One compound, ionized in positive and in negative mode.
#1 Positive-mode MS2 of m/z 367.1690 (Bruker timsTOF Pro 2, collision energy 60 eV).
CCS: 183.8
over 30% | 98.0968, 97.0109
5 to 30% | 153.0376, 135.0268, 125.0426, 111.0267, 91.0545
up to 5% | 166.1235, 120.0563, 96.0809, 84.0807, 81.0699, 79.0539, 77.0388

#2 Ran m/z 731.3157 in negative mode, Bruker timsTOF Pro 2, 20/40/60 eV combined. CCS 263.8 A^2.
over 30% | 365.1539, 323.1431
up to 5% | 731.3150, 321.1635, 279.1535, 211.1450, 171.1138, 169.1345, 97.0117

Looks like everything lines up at 366.1617 from 367.1690 as [M+H]+; 366.1615 from 731.3157 as [2M-H]- neutral.
{"formula": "C18H26N2O4S", "fragments": "from the [M+H]+ precursor, 153.0376 C8H9OS+; 135.0268 C8H7S+; 125.0426 C7H9S+; 98.0968 C6H12N+; 97.0109 C5H5S+", "smiles": "N1(C(=O)CCCc2cccs2)CCCC(N(CC(=O)O)C(C)=O)CC1"}
